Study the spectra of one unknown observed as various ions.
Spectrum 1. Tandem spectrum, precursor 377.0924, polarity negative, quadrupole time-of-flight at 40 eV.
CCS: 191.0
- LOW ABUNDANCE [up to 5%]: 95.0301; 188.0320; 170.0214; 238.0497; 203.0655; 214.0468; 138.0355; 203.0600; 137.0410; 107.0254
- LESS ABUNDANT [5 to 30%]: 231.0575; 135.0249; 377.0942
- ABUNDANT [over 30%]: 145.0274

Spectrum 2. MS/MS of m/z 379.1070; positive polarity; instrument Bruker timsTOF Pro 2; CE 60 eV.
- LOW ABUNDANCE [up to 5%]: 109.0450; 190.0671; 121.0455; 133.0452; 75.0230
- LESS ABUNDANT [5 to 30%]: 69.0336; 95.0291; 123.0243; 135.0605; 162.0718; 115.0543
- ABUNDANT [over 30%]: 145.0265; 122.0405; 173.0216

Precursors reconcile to 378.0997 from 377.0924 as [M-H]-; 378.0997 from 379.1070 as [M+H]+.
FORMULA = C19H14F4N2O2
FRAGMENTS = from the [M-H]- precursor, 231.0575 C12H8FN2O2-; 145.0274 C7H4F3-; 135.0249 C8H4FO-; 95.0301 C6H4F-
SMILES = c1cc(F)ccc1-c1nc(CCNC(=O)c2ccc(C(F)(F)F)cc2)co1
